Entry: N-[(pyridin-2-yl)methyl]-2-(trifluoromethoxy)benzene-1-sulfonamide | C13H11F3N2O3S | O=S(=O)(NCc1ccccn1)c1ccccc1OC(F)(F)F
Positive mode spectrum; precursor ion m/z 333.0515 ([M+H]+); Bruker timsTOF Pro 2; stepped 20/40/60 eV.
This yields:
65.039 = 6%
75.023 = 5%
79.042 = 3%
80.050 = 7%
83.029 = 3%
92.050 = 57%
95.029 = 15%
106.053 = 2%
107.061 = 19%
111.024 = 3%
315.041 = 3%
333.052 = 100%
Collision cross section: 163.3
